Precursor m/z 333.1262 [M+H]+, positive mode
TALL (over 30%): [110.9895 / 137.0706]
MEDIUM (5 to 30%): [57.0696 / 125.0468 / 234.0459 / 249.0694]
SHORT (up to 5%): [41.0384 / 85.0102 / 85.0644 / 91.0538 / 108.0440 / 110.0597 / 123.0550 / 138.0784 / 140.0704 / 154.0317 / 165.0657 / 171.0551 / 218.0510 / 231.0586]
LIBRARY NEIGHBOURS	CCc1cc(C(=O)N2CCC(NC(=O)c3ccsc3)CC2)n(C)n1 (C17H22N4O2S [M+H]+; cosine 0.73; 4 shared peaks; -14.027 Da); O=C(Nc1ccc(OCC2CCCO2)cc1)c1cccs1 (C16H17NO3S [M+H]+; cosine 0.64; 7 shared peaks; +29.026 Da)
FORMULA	C17H20N2O3S
PRECURSOR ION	C17H21N2O3S+
FRAGMENTS	249.0694 C12H13N2O2S+, 234.0459 C11H10N2O2S+, 137.0706 C7H9N2O+, 110.9895 C5H3OS+, 85.0102 C4H5S+, 57.0696 C4H9+
DIAGNOSTIC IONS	57.0696 = butyl cation
SMILES	O(C)c1cc(NC(=O)c2cccs2)ccc1NC(=O)CCCC
INSTRUMENT	Orbitrap ID-X
COLLISION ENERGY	NCE 60%
